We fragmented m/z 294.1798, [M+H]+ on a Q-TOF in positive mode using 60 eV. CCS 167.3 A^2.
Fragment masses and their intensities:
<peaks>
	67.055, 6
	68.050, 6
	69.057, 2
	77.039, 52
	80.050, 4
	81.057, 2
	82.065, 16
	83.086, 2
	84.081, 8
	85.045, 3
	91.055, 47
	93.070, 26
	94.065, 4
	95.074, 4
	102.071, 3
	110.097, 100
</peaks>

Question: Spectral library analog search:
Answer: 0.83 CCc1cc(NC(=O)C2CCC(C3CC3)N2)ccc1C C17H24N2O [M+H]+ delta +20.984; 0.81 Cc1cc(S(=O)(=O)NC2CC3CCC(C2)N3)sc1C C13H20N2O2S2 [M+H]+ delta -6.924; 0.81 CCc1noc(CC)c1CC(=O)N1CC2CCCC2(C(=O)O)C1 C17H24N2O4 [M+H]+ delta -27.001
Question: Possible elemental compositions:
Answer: C10H24ClN7O (-1.9 ppm), C13H22F3N3O (+3.5 ppm), C6H19F4N9 (+8.8 ppm); 14 CHNOPSFCl formulas within 10 ppm
Question: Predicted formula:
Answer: C13H22F3N3O
Question: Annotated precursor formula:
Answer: C13H23F3N3O+
Question: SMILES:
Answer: CC(C)C(NC(=O)NC1CC2CCC(C1)N2)C(F)(F)F
